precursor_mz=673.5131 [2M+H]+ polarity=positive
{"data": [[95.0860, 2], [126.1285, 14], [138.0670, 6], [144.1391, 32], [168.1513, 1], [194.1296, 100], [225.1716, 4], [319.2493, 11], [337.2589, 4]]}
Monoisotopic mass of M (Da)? 336.2525. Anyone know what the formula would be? C18H32N4O2. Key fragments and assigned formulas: 337.2589 C18H33N4O2+, 319.2493 C18H31N4O+, 225.1716 C11H21N4O+, 194.1296 C10H16N3O+, 144.1391 C8H18NO+, 138.0670 C6H8N3O+, 126.1285 C8H16N+. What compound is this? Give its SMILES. CC(C)Cn1ncc(NC(=O)N(C)CC2CCCCC2O)c1CC. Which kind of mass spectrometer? Bruker timsTOF Pro 2. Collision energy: 60 eV. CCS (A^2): 274.0.
